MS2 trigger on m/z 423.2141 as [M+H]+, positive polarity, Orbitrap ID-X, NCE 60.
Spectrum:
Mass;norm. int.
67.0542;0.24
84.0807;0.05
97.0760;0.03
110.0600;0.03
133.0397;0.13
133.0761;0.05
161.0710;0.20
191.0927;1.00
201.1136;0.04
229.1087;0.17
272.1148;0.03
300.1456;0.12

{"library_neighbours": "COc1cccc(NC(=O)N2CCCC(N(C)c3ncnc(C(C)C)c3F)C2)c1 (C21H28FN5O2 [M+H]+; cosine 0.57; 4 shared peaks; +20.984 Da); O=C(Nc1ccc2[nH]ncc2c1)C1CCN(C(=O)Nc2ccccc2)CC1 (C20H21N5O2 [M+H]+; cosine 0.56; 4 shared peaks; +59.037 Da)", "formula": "C22H26N6O3", "diagnostic_ions": "84.0807 = tetrahydropyridinium (piperidine type)", "smiles": "COc1ccccc1NC(=O)N1CCC(n2nc(-n3nc(C)cc3C)ccc2=O)CC1"}
